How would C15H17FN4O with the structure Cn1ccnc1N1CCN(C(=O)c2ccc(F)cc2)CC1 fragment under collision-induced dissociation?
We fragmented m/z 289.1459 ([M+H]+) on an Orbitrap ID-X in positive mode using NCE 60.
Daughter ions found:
113.039 = 6
123.024 = 100 C7H4FO+
123.035 = 13
